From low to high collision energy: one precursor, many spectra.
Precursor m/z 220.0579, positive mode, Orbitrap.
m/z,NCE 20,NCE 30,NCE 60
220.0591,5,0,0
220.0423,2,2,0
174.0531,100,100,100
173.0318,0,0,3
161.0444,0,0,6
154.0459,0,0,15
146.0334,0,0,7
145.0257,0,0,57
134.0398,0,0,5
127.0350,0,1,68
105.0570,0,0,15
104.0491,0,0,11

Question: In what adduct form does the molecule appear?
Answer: [M+H]+
Question: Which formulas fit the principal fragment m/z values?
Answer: 174.0531 C8H7F3N+, 154.0459 C8H6F2N+, 145.0257 C7H4F3+, 127.0350 C7H5F2+, 105.0570 C7H7N+, 104.0491 C7H6N+
Question: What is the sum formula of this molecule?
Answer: C9H8F3NO2
Question: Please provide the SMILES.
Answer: c1(C(F)(F)F)cccc(NCC(=O)O)c1
